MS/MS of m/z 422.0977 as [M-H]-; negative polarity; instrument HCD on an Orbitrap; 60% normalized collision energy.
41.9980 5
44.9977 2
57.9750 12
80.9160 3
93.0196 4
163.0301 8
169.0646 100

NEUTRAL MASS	423.1053
CANDIDATE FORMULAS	C22H18FN3O3S (-0.7 ppm), C24H22ClNO2S (-2.4 ppm), C17H22ClN7S2 (-4.0 ppm); 106 CHNOPSFCl formulas within 5 ppm
FORMULA	C22H18FN3O3S
DIAGNOSTIC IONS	41.9980 = cyanate
SMILES	c1cc(F)ccc1C(=O)NC(=S)NNC(=O)COc1ccccc1-c1ccccc1
